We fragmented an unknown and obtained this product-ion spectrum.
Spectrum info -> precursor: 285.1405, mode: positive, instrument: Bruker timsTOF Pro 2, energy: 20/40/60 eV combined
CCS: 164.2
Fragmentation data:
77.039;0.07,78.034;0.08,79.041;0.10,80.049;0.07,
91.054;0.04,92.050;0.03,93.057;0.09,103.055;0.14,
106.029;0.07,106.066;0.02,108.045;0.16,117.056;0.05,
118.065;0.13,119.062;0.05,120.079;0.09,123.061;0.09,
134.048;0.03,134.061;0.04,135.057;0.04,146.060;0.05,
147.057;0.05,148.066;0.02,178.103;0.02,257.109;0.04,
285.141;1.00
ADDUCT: [M+H]+
FORMULA: C17H17FN2O
GROUPS: amide, benzene ring, pyridine, aryl fluoride
SMILES: O=C(c1cccnc1)N(CCc1cccc(F)c1)C1CC1
